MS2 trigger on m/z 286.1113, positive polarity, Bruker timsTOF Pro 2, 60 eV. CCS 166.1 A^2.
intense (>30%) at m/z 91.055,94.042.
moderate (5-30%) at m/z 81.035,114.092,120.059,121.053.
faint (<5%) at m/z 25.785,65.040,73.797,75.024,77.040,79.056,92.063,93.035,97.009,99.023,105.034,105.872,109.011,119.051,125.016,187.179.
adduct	[M+H]+
formula	C13H19NO4S
diagnostic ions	77.040 = phenyl
name	N-[2-(4-methanesulfonylphenoxy)ethyl]butanamide
smiles	CCCC(=O)NCCOc1ccc(S(C)(=O)=O)cc1
